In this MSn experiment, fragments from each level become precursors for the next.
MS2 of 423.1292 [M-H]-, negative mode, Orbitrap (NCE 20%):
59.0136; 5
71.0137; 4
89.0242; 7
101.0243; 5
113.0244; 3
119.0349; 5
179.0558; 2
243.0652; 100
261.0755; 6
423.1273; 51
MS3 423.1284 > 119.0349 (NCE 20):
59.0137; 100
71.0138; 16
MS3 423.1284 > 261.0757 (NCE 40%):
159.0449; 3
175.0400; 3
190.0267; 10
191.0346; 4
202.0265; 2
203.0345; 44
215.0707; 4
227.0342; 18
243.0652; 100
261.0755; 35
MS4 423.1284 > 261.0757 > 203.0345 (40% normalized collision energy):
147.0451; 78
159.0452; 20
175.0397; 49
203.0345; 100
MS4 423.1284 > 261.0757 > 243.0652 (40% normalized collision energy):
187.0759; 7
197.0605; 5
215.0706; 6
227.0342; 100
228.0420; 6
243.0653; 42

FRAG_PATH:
C20H23O10- -(C16H16O6)-> C4H7O4-
C20H23O10- -(C6H10O5)-> C14H13O5- -(C3H6O)-> C11H7O4-
C20H23O10- -(C6H10O5)-> C14H13O5- -(H2O)-> C14H11O4-
1. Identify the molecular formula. C20H24O10
2. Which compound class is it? Coumarins and derivatives / Furanocoumarins
3. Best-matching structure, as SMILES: CC(C)(OC1OC(CO)C(O)C(O)C1O)C1Cc2cc3ccc(=O)oc3c(O)c2O1
4. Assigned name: Isorutarin
5. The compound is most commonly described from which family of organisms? Rutaceae
